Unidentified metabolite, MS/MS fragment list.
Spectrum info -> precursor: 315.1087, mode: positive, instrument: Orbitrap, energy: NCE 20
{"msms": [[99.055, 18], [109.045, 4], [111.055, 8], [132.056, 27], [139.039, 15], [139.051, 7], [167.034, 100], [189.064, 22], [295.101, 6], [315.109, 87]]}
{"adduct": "[M+H]+", "formula": "C15H14N4O4", "smiles": "o1cc(OCC(=O)NCc2nnc3ccccn23)c(=O)cc1C"}
